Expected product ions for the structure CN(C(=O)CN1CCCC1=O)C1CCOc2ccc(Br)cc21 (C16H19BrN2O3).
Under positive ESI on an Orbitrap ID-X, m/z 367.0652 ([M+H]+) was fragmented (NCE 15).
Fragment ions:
[98.060:6] C5H8NO+; [126.055:44] C6H8NO2+; [157.097:100] C7H13N2O2+; [210.975:54] C9H8BrO+
